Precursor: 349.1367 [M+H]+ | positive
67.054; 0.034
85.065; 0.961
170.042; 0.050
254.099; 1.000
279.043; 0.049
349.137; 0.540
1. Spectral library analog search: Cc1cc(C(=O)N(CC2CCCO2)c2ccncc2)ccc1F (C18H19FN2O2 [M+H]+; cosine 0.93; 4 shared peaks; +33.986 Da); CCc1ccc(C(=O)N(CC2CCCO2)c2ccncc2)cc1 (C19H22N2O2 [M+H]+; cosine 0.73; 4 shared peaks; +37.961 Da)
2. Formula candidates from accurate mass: C13H21F5N2OS (-0.1 ppm), C18H18F2N2O3 (+2.5 ppm), C10H23ClF2N6OS (-4.7 ppm), C19H25O2PS (-5.4 ppm), C10H20N8O4S (-9.8 ppm); 83 CHNOPSFCl formulas within 10 ppm
3. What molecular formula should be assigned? C18H18F2N2O3
4. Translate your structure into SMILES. COc1cc(F)c(C(=O)N(CC2CCCO2)c2ccncc2)c(F)c1
5. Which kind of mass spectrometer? Bruker timsTOF Pro 2
6. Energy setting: 20 eV
7. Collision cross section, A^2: 179.3
